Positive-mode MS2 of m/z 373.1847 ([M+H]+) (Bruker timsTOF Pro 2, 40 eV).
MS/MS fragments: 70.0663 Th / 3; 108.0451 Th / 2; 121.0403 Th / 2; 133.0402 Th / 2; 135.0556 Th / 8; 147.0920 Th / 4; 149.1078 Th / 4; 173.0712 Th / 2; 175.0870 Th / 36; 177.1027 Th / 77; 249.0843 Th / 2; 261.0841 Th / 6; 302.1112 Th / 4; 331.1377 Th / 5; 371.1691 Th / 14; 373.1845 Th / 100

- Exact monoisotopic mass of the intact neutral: 372.1762
- Calculated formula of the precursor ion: C20H23F2N4O+
- Peak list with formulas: 177.1027 C10H13N2O+; 175.0870 C10H11N2O+; 135.0556 C7H7N2O+
- The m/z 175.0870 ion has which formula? C10H11N2O+
- What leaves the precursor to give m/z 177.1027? C10H10F2N2
- Which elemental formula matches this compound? C20H22F2N4O
- Write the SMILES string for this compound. O=C(c1ccc(N2CCCC2)nc1)N1CCN(c2cc(F)ccc2F)CC1
